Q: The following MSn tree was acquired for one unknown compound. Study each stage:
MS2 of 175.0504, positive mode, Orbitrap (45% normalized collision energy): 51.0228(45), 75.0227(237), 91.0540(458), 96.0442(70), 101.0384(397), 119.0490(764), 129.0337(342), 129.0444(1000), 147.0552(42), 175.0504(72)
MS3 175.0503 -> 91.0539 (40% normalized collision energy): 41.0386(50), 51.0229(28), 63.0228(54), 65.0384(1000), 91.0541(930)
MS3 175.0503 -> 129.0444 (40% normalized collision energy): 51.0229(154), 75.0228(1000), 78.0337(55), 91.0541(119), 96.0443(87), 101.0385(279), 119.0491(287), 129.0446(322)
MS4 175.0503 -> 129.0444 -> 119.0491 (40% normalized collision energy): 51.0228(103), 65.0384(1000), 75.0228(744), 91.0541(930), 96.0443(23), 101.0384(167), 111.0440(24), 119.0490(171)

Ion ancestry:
C9H7N2O2+ -(CH2O2)-> C8H5N2+
1. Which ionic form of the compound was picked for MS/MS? [M+H]+
2. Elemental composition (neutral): C9H6N2O2
3. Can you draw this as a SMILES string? c1ccc2cc(C(=O)O)nnc2c1
4. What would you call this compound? cinnoline-3-carboxylic acid
